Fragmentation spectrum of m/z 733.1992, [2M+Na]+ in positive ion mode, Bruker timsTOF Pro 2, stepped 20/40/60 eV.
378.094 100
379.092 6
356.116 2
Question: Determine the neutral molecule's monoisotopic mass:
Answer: 355.1056
Question: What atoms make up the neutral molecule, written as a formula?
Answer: C19H17NO6
Question: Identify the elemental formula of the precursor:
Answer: C38H34N2NaO12+
Question: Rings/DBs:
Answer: 12
